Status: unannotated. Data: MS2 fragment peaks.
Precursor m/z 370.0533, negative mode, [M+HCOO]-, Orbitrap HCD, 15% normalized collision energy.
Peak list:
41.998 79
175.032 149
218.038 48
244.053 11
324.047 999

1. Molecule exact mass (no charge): 325.0555
2. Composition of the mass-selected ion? C14H16N3O5S2-
3. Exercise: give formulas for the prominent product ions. 41.998 CNO-
4. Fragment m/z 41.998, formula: CNO-
5. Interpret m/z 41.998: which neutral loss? C13H16N2O4S2
6. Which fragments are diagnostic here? 41.998 = cyanate
7. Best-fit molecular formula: C13H15N3O3S2
8. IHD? 8
9. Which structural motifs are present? sulfone, urea, benzene ring
10. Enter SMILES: CS(=O)(=O)CCNC(=O)Nc1cc(-c2ccccc2)ns1
